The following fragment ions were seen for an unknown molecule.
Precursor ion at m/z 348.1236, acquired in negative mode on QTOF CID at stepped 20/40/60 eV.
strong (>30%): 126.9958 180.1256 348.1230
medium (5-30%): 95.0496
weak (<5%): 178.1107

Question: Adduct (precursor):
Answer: [M-H]-
Question: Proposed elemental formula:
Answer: C16H20ClN5O2
Question: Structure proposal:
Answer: Cc1nc(CN2CCN(C(=O)COc3ccccc3Cl)CC2)n[nH]1
